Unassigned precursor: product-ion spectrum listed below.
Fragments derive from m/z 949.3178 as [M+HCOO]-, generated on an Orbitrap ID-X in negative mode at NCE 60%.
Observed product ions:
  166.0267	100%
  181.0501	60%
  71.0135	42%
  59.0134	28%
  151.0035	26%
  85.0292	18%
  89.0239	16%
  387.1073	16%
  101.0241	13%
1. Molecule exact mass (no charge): 904.3212
2. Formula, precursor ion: C41H57O25-
3. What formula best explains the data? C40H56O23
4. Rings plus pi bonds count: 13
5. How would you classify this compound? Lignan glycosides
6. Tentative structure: COc1cc(C2OCC3C(c4cc(OC)c(OC5OC(COC6OC(CO)C(O)C(O)C6O)C(O)C(O)C5O)c(OC)c4)OCC23)cc(OC)c1OC1OC(CO)C(O)C(O)C1O
